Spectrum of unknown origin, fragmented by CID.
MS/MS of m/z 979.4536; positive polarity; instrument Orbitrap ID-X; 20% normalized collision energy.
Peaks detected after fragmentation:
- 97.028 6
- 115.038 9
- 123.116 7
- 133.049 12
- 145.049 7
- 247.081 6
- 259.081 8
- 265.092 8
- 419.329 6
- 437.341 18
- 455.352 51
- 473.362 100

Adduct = [M+H]+
Precursor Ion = C46H75O20S+
Fragments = 473.362 C30H49O4+; 455.352 C30H47O3+; 437.341 C30H45O2+
Formula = C46H74O20S
Rdbe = 10
Groups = alcohol; sulfate ester; glycoside; steroid-type tetracycle
Smiles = CC(C)=CC1COC23CC4(CO2)C(CCC2C5(C)CCC(OC6OCC(O)C(OC7OC(COS(=O)(=O)O)C(O)C(O)C7O)C6OC6OC(CO)C(O)C6O)C(C)(C)C5CCC24C)C3C1(C)O
Name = Bacopaside I
